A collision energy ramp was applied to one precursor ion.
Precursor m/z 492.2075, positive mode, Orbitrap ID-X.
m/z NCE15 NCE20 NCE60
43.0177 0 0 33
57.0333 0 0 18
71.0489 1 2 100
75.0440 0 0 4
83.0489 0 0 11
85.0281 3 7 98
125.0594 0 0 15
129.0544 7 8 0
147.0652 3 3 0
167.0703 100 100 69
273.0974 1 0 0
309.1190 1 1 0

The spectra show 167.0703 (C9H11O3+) as the strongest signal at low energy, with 71.0489 (C4H7O+) taking its place at high energy.
1. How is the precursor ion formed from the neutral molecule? [M+NH4]+
2. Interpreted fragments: 167.0703 C9H11O3+, 125.0594 C7H9O2+, 85.0281 C4H5O2+, 83.0489 C5H7O+, 71.0489 C4H7O+, 57.0333 C3H5O+, 43.0177 C2H3O+
3. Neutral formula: C21H30O12
4. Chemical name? 2-methoxy-4-acetylphenol 1-O-alpha-rhamnopyranosyl-(1''->6')-beta-glucopyranoside
5. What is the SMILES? COc1cc(C(C)=O)ccc1OC1OC(COC2OC(C)C(O)C(O)C2O)C(O)C(O)C1O
